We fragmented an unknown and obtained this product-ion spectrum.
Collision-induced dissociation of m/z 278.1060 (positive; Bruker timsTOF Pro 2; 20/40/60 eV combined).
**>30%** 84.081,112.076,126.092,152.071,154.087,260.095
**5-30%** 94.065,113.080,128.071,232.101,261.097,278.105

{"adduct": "[M+H]+", "formula": "C11H19NO5S", "smiles": "CC(C)S(=O)(=O)CC(=O)N1CCCC(C(=O)O)C1", "name": "1-[2-(propane-2-sulfonyl)acetyl]piperidine-3-carboxylic acid"}
